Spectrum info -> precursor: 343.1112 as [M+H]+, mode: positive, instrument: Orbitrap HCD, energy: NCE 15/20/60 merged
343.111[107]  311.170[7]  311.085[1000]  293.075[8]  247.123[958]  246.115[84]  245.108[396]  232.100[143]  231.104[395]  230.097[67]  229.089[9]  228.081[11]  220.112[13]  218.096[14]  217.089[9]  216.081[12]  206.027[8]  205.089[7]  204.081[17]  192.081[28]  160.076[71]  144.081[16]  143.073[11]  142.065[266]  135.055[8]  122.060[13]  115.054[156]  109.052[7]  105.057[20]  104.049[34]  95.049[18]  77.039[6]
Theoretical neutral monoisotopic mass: 342.1038. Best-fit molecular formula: C18H18N2O3S. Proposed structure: COCc1ccccc1NS(=O)(=O)c1cccc2cc(C)cnc12.
